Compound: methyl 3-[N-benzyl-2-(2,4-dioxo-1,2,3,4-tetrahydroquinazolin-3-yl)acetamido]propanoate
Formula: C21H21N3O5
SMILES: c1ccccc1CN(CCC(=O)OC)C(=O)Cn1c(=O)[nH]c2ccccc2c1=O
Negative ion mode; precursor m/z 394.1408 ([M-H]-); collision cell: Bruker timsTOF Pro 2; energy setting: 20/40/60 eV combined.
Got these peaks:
Abundant | 308.1041; 394.1404
Less abundant | 157.0404; 175.0510; 189.0668; 199.0387; 201.0307; 264.1140; 290.0935
Low abundance | 155.0488; 161.0357
